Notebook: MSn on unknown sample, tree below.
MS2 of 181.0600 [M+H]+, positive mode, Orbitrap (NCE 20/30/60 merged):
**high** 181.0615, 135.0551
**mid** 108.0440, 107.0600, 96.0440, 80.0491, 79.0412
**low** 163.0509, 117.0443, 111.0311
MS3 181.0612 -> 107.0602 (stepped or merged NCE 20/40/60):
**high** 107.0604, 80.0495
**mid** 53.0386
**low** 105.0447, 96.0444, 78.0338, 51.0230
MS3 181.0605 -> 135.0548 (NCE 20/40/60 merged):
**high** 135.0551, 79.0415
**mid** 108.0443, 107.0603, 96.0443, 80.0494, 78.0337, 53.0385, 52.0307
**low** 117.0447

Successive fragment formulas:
C8H9N2O3+ -(C2H2O3)-> C6H7N2+
C8H9N2O3+ -(CH2O2)-> C7H7N2O+
Predicted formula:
C8H8N2O3
Class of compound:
Amino acids, peptides, and analogues
Please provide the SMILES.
O=C(O)CNC(=O)c1cccnc1
Chemical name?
Nicotinuric acid
